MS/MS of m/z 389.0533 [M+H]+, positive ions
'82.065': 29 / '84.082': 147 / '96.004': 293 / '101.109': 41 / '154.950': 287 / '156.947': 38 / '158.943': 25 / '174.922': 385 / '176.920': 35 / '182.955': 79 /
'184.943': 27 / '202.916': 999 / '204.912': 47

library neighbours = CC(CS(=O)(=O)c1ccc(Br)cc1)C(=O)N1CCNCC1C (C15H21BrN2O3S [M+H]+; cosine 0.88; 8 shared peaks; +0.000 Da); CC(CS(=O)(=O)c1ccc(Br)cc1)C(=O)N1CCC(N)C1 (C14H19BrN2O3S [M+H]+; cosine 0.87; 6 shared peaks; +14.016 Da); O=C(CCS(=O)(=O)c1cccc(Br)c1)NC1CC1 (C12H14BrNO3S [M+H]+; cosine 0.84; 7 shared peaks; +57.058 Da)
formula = C15H21BrN2O3S
smiles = CC(CS(=O)(=O)c1ccc(Br)cc1)C(=O)N1CCC(CN)C1
instrument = Bruker timsTOF Pro 2
collision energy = 60 eV
ccs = 183.4
